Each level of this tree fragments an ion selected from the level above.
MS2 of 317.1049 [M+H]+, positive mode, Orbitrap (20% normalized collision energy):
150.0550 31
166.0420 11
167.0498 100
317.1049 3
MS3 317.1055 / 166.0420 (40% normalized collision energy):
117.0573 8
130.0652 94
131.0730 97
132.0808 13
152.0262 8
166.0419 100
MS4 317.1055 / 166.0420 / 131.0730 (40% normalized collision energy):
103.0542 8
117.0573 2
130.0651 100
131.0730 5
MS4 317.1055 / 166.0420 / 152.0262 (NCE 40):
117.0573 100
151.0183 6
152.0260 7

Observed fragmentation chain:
C17H18ClN2O2+, minus C8H9NO2 gives C9H9ClN+, minus Cl gives C9H9N+
C17H18ClN2O2+, minus C8H9NO2 gives C9H9ClN+, minus CH2 gives C8H7ClN+
Formula	C17H17ClN2O2
Smiles	O=C(NO)c1ccc(CN2CCCc3cc(Cl)ccc32)cc1
